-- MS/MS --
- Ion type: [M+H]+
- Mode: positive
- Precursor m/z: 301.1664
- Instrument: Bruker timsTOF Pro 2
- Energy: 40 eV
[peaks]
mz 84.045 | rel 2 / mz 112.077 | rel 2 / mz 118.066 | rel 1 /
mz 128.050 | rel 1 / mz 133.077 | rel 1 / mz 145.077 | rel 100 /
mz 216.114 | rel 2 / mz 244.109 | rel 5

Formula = C16H20N4O2
Smiles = CCN1CC(C(=O)NCc2nc3ccccc3n2C)CC1=O
